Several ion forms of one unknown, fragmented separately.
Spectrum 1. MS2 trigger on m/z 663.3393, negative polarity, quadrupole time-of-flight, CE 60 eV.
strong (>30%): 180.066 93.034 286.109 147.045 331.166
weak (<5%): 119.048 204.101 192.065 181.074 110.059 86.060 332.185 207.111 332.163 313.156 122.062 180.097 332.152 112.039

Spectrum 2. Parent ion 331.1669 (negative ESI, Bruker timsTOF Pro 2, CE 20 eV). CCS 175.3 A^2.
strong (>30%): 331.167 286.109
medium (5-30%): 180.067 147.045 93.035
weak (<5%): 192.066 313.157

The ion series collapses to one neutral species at 332.1733 from 663.3393 as [2M-H]-, 332.1742 from 331.1669 as [M-H]-.
Which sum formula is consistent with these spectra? C18H24N2O4
Propose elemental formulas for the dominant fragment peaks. from the [M-H]- precursor, 286.109 C16H16NO4-; 180.067 C9H10NO3-; 147.045 C9H7O2-; 93.035 C6H5O-
SMILES: CN(C)C(=O)C1CC2OCCC2N1C(=O)CCc1ccccc1O
Compound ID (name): (3aS,6aS)-4-[3-(2-hydroxyphenyl)propanoyl]-N,N-dimethyl-hexahydro-2H-furo[3,2-b]pyrrole-5-carboxamide
